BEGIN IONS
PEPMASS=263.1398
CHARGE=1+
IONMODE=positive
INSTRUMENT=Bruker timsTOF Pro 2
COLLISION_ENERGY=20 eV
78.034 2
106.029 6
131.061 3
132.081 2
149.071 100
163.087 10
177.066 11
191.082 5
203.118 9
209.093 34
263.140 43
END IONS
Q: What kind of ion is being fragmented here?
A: [M+H]+
Q: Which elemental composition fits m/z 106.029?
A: C6H4NO+
Q: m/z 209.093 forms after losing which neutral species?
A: C4H6
Q: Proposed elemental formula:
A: C14H18N2O3
Q: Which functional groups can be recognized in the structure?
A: ester; amide; methoxy; pyridine
Q: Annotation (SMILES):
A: COC(=O)C(C)N(C(=O)c1ccccn1)C1CCC1
